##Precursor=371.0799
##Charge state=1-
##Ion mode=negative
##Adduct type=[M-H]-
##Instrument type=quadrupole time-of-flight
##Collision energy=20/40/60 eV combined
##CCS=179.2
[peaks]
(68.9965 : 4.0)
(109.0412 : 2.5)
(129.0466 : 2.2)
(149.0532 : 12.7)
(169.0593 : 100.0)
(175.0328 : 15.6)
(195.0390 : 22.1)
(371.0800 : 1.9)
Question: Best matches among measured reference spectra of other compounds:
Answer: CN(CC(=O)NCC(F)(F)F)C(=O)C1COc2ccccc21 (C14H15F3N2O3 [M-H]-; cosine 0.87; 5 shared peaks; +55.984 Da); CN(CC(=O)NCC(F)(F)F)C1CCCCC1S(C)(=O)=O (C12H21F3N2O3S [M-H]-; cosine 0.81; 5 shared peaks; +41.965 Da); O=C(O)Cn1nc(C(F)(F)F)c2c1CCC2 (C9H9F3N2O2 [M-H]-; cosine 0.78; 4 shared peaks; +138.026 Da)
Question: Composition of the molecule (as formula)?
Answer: C15H15F3N4O2S
Question: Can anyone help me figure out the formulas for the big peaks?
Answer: 195.0390 C6H6F3N2O2-; 175.0328 C6H5F2N2O2-; 169.0593 C5H8F3N2O-
Question: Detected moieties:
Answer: amide; urea; benzene ring; trifluoromethyl
Question: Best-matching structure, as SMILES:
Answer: CC(NC(=O)Nc1csnc1-c1ccccc1)C(=O)NCC(F)(F)F
